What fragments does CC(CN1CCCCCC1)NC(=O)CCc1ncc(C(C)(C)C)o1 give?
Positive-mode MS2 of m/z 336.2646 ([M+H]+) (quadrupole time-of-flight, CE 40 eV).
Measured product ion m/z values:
strong (>30%): 179.1186 237.1601
medium (5-30%): 140.1440 98.0969
weak (<5%): 112.0765 180.1031 162.0925
